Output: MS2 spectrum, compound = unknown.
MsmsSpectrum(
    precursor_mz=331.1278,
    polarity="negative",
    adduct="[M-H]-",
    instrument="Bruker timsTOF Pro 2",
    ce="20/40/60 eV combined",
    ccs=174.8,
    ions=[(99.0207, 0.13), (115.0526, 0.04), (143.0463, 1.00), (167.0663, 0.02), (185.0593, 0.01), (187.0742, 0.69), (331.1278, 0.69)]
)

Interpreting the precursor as [M-H]- gives M = 331.1278 + 1.0073, i.e. 332.1351 Da.
With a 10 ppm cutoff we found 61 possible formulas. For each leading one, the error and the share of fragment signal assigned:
C15H19F3N2O3 +0.9 ppm, 100%
C13H16N8O3 +1.6 ppm, 100%
C10H22F2N4O4S +6.3 ppm, 100%
C17H20N2O5 -6.5 ppm, 100%
No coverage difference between C15H19F3N2O3 and C13H16N8O3 was observed; formula = C15H19F3N2O3 (+0.9 ppm, RDBE 6).
MS2 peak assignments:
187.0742 C10H10F3-, loss of C5H8N2O3
143.0463 C5H7N2O3-, loss of C10H11F3
115.0526 C4H7N2O2-, loss of C11H11F3O
Annotated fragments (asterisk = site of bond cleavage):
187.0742 *C(C)(C)c1cccc(C(F)(F)F)c1
143.0463 *C(=O)NCC(=O)NCCO
115.0526 *NCC(=O)NCCO
Output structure CC(C)(C(=O)NCC(=O)NCCO)c1cccc(C(F)(F)F)c1, formula C15H19F3N2O3.
